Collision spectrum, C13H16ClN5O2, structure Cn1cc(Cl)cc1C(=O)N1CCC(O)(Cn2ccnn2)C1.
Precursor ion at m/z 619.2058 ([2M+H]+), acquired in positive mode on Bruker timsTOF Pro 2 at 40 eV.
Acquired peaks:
m/z: 82.0659; Int: 57 [C5H8N+] / m/z: 142.0060; Int: 999 [C6H5ClNO+] / m/z: 151.1005; Int: 54 / m/z: 195.0930; Int: 103 / m/z: 227.0578; Int: 37 [C10H12ClN2O2+]
Collision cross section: 225.3
